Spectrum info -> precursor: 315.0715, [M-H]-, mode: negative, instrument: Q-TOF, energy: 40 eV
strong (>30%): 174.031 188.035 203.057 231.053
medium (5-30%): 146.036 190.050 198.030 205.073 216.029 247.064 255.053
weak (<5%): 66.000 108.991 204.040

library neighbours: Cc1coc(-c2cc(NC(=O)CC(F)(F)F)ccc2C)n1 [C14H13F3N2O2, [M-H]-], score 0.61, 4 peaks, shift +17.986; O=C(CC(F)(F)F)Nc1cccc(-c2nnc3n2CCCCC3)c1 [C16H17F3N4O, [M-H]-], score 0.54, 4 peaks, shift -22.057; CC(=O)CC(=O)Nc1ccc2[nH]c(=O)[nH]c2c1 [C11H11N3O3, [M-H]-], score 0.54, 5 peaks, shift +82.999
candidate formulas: C12H11F3N4O3 (+1.4 ppm), C9H16Cl2F2N6 (+2.0 ppm), C12H14ClF5N2 (+7.0 ppm); 66 CHNOPSFCl formulas within 10 ppm
formula: C12H11F3N4O3
precursor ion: C12H10F3N4O3-
fragments: 255.053 C12H7N4O3-, 231.053 C10H7N4O3-, 205.073 C9H9N4O2-, 203.057 C9H7N4O2-, 174.031 C8H4N3O2-
smiles: Cn1c(=O)c2cc(NC(=O)CC(F)(F)F)cnc2n(C)c1=O
